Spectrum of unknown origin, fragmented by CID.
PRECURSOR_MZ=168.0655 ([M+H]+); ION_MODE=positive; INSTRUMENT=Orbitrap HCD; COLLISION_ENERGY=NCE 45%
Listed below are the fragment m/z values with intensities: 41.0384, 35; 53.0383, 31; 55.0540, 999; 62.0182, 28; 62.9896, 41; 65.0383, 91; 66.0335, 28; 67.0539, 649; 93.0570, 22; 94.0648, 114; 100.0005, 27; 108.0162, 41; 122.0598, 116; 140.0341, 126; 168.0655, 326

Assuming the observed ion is [M+H]+, M is 168.0655 - 1.0073 = 167.0582 Da.
2 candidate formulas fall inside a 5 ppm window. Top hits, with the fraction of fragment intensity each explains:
C8H9NO3 -0.1 ppm, 94%
C6H11F2NS +1.2 ppm, 80%
Result: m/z 122.0598 explained (C7H8NO+, C8H9NO3); not explained (C6H11F2NS).
Final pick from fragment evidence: C8H9NO3, at -0.1 ppm, RDBE 5.
Subformula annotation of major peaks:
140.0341 C6H6NO3+, loss of ethylene (C2H4)
122.0598 C7H8NO+, loss of formic acid (or H2O + CO) (CH2O2)
94.0648 C6H8N+, loss of C2H2O3
55.0540 C4H7+, loss of C4H3NO3
41.0384 C3H5+, loss of C5H5NO3
Formula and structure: C8H9NO3; O=C(O)c1coc(C2CCC2)n1
